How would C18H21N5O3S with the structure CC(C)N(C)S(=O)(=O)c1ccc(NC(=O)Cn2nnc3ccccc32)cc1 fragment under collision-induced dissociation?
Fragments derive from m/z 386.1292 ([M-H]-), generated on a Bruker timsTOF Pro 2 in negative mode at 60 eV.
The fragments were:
TALL (30-100%): [118.037]
MEDIUM (5-30%): [91.042 [C6H5N-]; 77.039 [C6H5-]; 107.037; 90.035 [C6H4N-]; 155.005; 250.085]
SHORT (0-5%): [134.025]
CCS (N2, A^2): 196.7
